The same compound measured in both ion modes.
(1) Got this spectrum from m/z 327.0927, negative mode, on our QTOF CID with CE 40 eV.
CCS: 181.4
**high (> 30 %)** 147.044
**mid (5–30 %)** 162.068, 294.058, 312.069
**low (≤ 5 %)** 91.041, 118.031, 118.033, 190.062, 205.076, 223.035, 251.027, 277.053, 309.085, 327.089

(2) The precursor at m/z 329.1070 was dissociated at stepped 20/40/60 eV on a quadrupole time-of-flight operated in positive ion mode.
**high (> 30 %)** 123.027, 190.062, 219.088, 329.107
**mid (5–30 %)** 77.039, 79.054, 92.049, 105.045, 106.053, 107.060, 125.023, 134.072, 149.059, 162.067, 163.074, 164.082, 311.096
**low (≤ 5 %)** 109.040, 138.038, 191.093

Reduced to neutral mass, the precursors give 328.1000 from 327.0927 as [M-H]-; 328.0997 from 329.1070 as [M+H]+.
{"formula": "C16H16N4O2S", "fragments": "from the [M-H]- precursor, 312.069 C15H12N4O2S-, 294.058 C15H10N4OS-, 162.068 C8H8N3O-", "smiles": "Cc1cc(C(=O)N2CCc3sccc3C2)c2c(=O)[nH]n(C)c2n1"}
